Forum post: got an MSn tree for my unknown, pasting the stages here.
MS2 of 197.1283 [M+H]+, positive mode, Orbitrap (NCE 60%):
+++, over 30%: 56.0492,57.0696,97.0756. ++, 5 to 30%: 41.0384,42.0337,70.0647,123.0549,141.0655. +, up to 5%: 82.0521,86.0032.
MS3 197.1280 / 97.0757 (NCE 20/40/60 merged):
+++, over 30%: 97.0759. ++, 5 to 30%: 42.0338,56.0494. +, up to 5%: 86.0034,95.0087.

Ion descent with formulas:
C10H17N2O2+, minus C5H8O2 gives C5H9N2+
Formula: C10H16N2O2
Smiles: Cc1nn(C(C)(C)C)c(C)c1C(=O)O
